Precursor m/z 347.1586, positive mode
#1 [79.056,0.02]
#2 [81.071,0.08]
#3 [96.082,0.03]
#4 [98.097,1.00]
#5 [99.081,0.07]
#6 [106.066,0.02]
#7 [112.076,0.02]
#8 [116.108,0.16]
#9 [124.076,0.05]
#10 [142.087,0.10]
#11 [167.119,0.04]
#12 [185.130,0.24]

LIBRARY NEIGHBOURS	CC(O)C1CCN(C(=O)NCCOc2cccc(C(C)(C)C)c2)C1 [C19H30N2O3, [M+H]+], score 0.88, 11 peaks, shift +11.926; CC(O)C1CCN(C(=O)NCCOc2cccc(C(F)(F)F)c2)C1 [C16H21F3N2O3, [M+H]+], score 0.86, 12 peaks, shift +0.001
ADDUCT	[M+H]+
CANDIDATE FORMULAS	C21H27ClS (-2.5 ppm), C16H21F3N2O3 (+2.6 ppm), C10H26N4O7S (-2.6 ppm), C15H26ClF3O3 (-2.7 ppm), C17H28FO2PS (-5.3 ppm); 67 CHNOPSFCl formulas within 10 ppm
FORMULA	C16H21F3N2O3
PRECURSOR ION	C16H22F3N2O3+
RDBE	6
NAME	3-(1-hydroxyethyl)-N-{2-[4-(trifluoromethyl)phenoxy]ethyl}pyrrolidine-1-carboxamide
SMILES	CC(O)C1CCN(C(=O)NCCOc2ccc(C(F)(F)F)cc2)C1
INSTRUMENT	Bruker timsTOF Pro 2
COLLISION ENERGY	40 eV
CCS	184.3
